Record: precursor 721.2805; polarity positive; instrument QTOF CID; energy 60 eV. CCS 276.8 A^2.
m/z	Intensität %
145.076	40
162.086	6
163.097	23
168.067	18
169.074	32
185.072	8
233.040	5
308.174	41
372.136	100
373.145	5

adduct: [2M+Na]+
formula: C17H23N3O3S
fragments: 169.074 C9H10N2Na+, 145.076 C9H9N2+
smiles: Cc1cccn2cc(CS(=O)(=O)C(C)C(=O)NC3CCCC3)nc12
